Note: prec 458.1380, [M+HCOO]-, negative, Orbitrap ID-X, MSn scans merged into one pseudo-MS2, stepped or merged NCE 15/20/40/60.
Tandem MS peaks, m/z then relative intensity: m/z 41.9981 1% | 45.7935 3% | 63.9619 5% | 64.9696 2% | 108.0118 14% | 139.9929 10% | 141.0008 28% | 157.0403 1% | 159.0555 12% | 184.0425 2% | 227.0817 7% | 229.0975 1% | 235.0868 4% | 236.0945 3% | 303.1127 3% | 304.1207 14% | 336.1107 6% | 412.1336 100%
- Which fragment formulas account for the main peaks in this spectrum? 412.1336 C21H22N3O4S-; 141.0008 C6H5O2S-; 108.0118 C2H6NO2S-
- Composition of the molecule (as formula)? C21H23N3O4S
- Structure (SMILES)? CN(C)S(=O)(=O)c1ccc(C(=O)Nc2ccc3c(c2)N(C(=O)C2CC2)CC3)cc1
